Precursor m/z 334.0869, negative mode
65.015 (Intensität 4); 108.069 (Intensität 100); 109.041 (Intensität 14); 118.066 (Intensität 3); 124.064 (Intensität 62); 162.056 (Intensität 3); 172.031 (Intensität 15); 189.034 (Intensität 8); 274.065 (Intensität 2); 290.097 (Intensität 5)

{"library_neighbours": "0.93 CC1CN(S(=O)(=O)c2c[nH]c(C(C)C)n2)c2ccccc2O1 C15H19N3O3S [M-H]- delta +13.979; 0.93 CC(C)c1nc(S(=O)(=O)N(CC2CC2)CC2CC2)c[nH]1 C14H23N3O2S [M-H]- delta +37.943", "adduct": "[M-H]-", "formula": "C15H17N3O4S", "fragments": "290.097 C14H16N3O2S-; 172.031 C6H8N2O2S-; 108.069 C6H8N2-; 65.015 C3HN2-", "groups": "carboxylic acid; aniline nitrogen; sulfonamide; benzene ring; imidazole", "smiles": "CC(C)c1nc(S(=O)(=O)N2CCc3cccc(C(=O)O)c32)c[nH]1", "instrument": "Bruker timsTOF Pro 2", "collision_energy": "40 eV", "ccs": "171.2"}
